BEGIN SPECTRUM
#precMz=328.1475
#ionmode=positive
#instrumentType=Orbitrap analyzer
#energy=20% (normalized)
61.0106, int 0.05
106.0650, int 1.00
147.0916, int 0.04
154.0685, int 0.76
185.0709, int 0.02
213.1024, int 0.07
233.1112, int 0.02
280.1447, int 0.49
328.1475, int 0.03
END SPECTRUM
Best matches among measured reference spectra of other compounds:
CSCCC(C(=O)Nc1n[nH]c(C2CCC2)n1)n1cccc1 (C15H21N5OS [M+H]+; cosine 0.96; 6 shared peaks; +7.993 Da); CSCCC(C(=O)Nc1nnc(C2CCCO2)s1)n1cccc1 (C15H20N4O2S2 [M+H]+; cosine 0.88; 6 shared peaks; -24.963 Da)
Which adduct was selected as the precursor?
[M+H]+
Formulas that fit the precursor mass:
C17H23ClFNO2 (+0.3 ppm), C18H21N3OS (-0.9 ppm), C12H20F3N3O4 (-1.1 ppm), C13H24F2NO4P (-2.7 ppm); 18 CHNOPSFCl formulas within 5 ppm
Formula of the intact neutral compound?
C18H21N3OS
Formula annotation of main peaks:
280.1447 C17H18N3O+; 154.0685 C8H12NS+; 106.0650 C7H8N+
Q: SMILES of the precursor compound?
CSCCC(C(=O)Nc1ccc2c(ccn2C)c1)n1cccc1
